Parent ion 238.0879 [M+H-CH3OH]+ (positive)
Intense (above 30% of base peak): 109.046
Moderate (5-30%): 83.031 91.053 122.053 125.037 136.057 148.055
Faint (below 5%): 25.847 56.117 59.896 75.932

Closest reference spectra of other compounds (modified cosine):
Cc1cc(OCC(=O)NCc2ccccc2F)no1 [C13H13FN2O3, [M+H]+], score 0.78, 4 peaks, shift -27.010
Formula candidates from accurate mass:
C13H16FNO4 (+1.9 ppm), C8H17ClFN5O2 (+5.0 ppm), C14H17F2NS (+6.9 ppm), C11H16ClN5O (+9.3 ppm), C13H17ClFN3 (-9.9 ppm); 20 CHNOPSFCl formulas within 10 ppm
Top-ranked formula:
C13H16FNO4
Characteristic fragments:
109.046 = fluorobenzyl
What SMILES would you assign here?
COCC(C)(NC(=O)c1cc(C)cc(F)c1)C(=O)O
MS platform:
Bruker timsTOF Pro 2
Which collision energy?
60 eV
CCS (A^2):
152.1
